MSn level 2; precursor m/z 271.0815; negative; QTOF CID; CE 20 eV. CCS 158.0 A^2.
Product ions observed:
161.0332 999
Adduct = [M-H]-
Candidate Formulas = C11H11F3N4O (+1.0 ppm), C9H16F3N2O2P (-5.0 ppm), C8H18ClFN4OS (+5.1 ppm), C10H16ClF3N2O (-5.7 ppm), C7H18FN4O2PS (+5.8 ppm); 30 CHNOPSFCl formulas within 10 ppm
Formula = C11H11F3N4O
Fragments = 161.0332 C6H4F3N2-
Smiles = N#CCCCNC(=O)Nc1cc(C(F)(F)F)ccn1
